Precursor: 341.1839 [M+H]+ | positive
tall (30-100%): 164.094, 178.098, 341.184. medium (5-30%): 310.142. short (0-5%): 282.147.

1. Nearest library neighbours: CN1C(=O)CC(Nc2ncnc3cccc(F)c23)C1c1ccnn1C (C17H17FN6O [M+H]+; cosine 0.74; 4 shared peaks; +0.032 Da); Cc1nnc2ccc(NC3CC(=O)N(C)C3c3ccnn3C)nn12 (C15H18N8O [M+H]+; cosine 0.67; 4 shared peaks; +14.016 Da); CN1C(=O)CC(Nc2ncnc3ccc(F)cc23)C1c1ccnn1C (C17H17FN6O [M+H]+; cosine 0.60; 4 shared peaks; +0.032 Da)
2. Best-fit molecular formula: C16H20N8O
3. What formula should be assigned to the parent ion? C16H21N8O+
4. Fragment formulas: 310.142 C15H16N7O+; 178.098 C9H12N3O+; 164.094 C7H10N5+
5. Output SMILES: Cc1nc(NC2CC(=O)N(C)C2c2ccnn2C)c2cnn(C)c2n1
6. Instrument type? Bruker timsTOF Pro 2
7. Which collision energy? 20 eV
8. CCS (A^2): 183.4
